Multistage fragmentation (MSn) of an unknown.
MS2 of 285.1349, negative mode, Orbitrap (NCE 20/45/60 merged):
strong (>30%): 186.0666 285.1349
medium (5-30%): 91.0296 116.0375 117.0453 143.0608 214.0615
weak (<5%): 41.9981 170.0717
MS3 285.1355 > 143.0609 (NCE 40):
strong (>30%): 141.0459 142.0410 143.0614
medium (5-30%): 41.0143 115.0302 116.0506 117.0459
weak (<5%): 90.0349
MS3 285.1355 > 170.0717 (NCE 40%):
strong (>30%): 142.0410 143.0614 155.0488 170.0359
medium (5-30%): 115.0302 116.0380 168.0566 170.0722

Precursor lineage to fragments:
C15H17N4O2- -(C5H9NO2)-> C10H8N3-
In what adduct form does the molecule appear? [M-H]-. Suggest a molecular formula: C15H18N4O2. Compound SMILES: c1(C(=O)NC(C)C(=O)N2CCCC2)ccc2cn[nH]c2c1.
